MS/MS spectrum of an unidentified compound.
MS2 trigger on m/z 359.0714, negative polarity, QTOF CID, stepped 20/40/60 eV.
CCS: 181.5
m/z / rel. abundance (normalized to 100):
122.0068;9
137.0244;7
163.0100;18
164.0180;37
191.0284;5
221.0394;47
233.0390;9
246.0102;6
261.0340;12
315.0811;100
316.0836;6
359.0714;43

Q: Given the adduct [M-H]-, what is the neutral mass? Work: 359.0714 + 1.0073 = 360.0787 Da.
Formula: C17H16N2O5S, +1.9 ppm, RDBE 11 (one of 134 candidates at 10 ppm).
Candidate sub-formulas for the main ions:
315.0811 C16H15N2O3S-, loss of carbon dioxide (CO2)
233.0390 C11H9N2O2S-, loss of C6H6O3
221.0394 C10H9N2O2S-, loss of C7H6O3
191.0284 C9H7N2OS-, loss of C8H8O4
164.0180 C8H6NOS-, loss of C9H9NO4
163.0100 C8H5NOS-, loss of C9H10NO4
137.0244 C7H5O3-, loss of C10H10N2O2S
122.0068 C6H4NS-, loss of C11H11NO5
Result: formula C17H16N2O5S, SMILES Cc1oc(CN(C)C(=O)c2ccc3c(c2)NC(=O)CS3)cc1C(=O)O
